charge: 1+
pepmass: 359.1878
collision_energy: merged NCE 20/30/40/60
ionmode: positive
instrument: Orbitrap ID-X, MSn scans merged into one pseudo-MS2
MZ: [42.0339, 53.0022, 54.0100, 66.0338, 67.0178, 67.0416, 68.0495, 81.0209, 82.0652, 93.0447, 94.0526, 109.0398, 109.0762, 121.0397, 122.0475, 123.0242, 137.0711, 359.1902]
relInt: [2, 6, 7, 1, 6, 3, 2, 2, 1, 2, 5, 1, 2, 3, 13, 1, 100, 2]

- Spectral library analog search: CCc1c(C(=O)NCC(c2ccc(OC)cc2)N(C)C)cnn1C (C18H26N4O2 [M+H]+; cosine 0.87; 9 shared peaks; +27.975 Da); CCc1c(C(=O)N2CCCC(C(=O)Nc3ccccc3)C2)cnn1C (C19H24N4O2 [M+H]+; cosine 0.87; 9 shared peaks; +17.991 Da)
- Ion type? [M+H]+
- Elemental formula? C19H23FN4O2
- What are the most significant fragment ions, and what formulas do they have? 137.0711 C7H9N2O+; 122.0475 C6H6N2O+; 94.0526 C5H6N2+; 67.0416 C4H5N+; 67.0178 C4H3O+; 54.0100 C3H2O+; 53.0022 C3HO+
- Annotated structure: CCc1c(C(=O)N2CCCN(C(=O)c3ccc(F)cc3)CC2)cnn1C
